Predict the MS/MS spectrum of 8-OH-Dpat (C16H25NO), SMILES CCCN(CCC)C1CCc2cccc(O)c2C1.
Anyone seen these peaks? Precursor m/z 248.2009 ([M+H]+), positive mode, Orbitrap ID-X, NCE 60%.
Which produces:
s [> 30 %]: [91.054	107.049	119.085	147.080]
m [5–30 %]: [60.081	102.128	117.070	132.057	145.065]
w [≤ 5 %]: [79.054	128.062	129.070]
